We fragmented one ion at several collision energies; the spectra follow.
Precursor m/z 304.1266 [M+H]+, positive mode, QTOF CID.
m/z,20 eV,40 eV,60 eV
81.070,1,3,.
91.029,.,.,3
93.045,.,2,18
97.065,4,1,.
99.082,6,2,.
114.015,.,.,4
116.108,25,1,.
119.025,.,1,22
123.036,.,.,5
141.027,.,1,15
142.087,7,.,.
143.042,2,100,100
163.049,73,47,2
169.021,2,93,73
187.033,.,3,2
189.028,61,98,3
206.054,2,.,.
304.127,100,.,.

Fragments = 189.028 C7H4F3N2O+, 163.049 C6H6F3N2+, 116.108 C6H14NO+, 93.045 C5H5N2+
Formula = C13H16F3N3O2
Smiles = CC1(CNC(=O)Nc2ccc(C(F)(F)F)nc2)CCOC1
Name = 3-[(3-methyloxolan-3-yl)methyl]-1-[6-(trifluoromethyl)pyridin-3-yl]urea
